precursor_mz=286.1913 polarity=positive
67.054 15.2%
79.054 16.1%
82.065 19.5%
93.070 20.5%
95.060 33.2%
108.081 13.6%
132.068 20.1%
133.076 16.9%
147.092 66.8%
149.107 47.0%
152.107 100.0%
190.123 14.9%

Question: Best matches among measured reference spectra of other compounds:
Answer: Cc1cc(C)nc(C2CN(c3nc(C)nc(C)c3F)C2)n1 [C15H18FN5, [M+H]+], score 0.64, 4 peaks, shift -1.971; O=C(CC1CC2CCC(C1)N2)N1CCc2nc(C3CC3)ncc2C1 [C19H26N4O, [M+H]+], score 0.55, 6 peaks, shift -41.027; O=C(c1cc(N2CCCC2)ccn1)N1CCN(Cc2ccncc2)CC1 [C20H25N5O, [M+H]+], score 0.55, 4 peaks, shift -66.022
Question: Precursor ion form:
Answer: [M+H-H2O]+
Question: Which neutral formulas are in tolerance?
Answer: C17H25N3O2 (-0.3 ppm), C12H26ClN7 (+2.5 ppm), C12H25F4N3O (+4.0 ppm), C10H22FN9O (+4.8 ppm); 6 CHNOPSFCl formulas within 5 ppm
Question: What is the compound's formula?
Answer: C17H25N3O2
Question: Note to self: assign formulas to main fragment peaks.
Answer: 152.107 C9H14NO+; 149.107 C9H13N2+; 147.092 C9H11N2+; 133.076 C8H9N2+; 132.068 C8H8N2+; 95.060 C5H7N2+; 93.070 C7H9+; 82.065 C5H8N+
Question: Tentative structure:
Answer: Cn1nccc1C1OCCC1CN1CC2CC3CC2C1C3O
Question: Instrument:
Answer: Orbitrap ID-X
Question: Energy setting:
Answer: NCE 60
